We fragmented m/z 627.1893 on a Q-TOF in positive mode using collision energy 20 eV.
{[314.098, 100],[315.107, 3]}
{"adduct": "[2M+H]+", "formula": "C13H16FN3O3S"}
